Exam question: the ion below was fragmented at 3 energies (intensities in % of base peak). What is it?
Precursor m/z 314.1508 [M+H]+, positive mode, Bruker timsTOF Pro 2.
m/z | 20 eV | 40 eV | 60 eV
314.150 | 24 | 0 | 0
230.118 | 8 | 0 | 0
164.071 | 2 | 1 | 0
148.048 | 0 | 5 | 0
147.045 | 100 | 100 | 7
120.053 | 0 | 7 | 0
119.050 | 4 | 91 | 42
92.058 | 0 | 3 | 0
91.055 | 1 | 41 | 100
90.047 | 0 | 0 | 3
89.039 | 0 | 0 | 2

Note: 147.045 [C9H7O2+] is the top peak at low CE, replaced by 91.055 [C7H7+] once the energy is high.
fragments	147.045 C9H7O2+; 119.050 C8H7O+; 91.055 C7H7+
formula	C17H19N3O3
smiles	C1(NC(=O)c2ccc3c(c2)COC3)CCCC1Oc1cn[nH]c1
